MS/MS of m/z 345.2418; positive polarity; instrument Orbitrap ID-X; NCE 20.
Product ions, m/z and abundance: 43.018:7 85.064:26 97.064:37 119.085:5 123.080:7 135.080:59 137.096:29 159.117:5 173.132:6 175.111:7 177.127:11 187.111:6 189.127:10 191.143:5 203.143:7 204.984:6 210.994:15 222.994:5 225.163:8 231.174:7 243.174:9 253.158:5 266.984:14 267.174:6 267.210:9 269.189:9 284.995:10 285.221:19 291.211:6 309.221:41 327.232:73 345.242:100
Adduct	[M+H]+
Formula	C22H32O3
Name	medrysone
Smiles	CC(=O)C1CCC2C3CC(C)C4=CC(=O)CCC4(C)C3C(O)CC12C
